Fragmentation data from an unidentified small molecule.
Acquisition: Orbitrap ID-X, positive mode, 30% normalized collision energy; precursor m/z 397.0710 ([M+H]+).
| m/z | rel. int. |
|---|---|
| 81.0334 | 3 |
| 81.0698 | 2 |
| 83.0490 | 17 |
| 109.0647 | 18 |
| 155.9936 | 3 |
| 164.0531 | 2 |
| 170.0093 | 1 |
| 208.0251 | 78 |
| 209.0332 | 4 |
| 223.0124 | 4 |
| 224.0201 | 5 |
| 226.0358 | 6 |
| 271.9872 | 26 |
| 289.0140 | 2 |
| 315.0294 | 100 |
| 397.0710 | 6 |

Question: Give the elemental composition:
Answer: C17H20N2O3S3
Question: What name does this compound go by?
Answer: 5-(4,5-dimethyl-1,3-thiazol-2-yl)-N-[1-(furan-2-yl)propan-2-yl]-2-methylthiophene-3-sulfonamide
Question: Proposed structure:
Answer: Cc1nc(-c2cc(S(=O)(=O)NC(C)Cc3ccco3)c(C)s2)sc1C
